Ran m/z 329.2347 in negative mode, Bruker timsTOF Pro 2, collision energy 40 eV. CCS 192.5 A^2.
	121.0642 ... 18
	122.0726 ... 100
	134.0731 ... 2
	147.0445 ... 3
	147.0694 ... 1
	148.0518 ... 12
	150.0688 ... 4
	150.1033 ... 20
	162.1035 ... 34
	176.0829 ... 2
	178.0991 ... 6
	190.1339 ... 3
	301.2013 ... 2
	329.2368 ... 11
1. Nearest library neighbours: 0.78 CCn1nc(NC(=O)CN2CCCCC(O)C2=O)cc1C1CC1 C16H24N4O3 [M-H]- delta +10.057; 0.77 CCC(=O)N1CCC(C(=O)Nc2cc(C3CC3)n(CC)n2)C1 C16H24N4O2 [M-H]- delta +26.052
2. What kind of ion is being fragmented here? [M-H]-
3. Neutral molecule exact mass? 330.2420
4. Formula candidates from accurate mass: C19H30N4O (0.0 ppm), C19H38S2 (+1.5 ppm), C12H27FN10 (+4.7 ppm), C17H35N2O2P (-5.0 ppm); 10 CHNOPSFCl formulas within 10 ppm
5. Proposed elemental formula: C19H30N4O
6. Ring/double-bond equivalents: 7
7. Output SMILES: CCn1nc(NC(=O)N(CC2CCCCC2)C2CC2)cc1C1CC1
